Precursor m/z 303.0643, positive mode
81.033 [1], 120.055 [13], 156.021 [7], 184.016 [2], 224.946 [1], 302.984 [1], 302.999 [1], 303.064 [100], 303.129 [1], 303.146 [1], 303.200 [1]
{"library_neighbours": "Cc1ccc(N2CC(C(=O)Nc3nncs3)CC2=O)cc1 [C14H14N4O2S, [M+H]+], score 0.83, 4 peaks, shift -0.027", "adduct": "[M+H]+", "candidate_formulas": "C14H11ClN4O2 (-0.1 ppm), C14H10F4O3 (+1.4 ppm), C17H12F2OS (-2.2 ppm), C12H15FN2O2S2 (+3.7 ppm); 33 CHNOPSFCl formulas within 5 ppm", "formula": "C14H11ClN4O2", "smiles": "COc1ccc(NC(=O)c2ccc3nccn3n2)cc1Cl", "name": "N-(3-chloro-4-methoxyphenyl)imidazo[1,2-b]pyridazine-6-carboxamide", "instrument": "Orbitrap ID-X", "collision_energy": "NCE 20%"}
